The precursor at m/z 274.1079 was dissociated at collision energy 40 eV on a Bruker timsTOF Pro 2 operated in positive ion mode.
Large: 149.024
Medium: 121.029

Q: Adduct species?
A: [M+H-NH3]+
Q: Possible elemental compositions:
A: C15H18N2O4 (+1.8 ppm), C13H23O5P (-3.9 ppm), C9H19N6O3P (+5.3 ppm), C13H15FN6O (-6.8 ppm), C14H21F2O2P (+8.4 ppm); 28 CHNOPSFCl formulas within 10 ppm
Q: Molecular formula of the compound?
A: C15H18N2O4
Q: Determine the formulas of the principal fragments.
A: 149.024 C8H5O3+; 121.029 C7H5O2+
Q: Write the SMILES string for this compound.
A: NC(=O)CC1CCCCN1C(=O)c1ccc(C(=O)O)cc1
Q: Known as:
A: 4-[2-(carbamoylmethyl)piperidine-1-carbonyl]benzoic acid
